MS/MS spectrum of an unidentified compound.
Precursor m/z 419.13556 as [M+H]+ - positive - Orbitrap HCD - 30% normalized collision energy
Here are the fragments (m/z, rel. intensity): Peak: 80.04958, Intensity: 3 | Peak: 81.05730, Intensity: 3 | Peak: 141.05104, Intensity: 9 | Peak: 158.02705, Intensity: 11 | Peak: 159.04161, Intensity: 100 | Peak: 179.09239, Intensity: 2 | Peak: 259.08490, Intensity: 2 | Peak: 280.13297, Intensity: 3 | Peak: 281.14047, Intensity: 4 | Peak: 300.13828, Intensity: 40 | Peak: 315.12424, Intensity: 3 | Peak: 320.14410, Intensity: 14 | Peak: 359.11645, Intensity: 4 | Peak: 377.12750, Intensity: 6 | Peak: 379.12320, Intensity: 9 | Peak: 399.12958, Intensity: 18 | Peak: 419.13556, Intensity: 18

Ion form [M+H]+; neutral M computed as 419.13556 - 1.0073 = 418.1283.
Searched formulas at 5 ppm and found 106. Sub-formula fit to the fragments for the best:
C17H21F3N4O3S -0.9 ppm, 97%
C19H19FN4O6 -1.4 ppm, 95%
C15H15F5N8O -1.5 ppm, 93%
C11H22F3N8O2PS +1.6 ppm, 96%
Result: C17H21F3N4O3S explains the most MS/MS signal at -0.9 ppm, RDBE 8.
Fragment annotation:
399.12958 C17H21F2N4O3S+, loss of hydrogen fluoride (FH)
379.12320 C17H20FN4O3S+, loss of F2H2
359.11645 C17H19N4O3S+, loss of F3H3
159.04161 C8H6F3+, loss of C9H16N4O3S
141.05104 C8H7F2+, loss of C9H15FN4O3S
Observed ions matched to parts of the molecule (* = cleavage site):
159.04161 *Cc1cccc(C(F)(F)F)c1
Pretty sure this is Cn1c(C2CCN(S(C)(=O)=O)CC2)nn(Cc2cccc(C(F)(F)F)c2)c1=O - formula checks out as C17H21F3N4O3S.
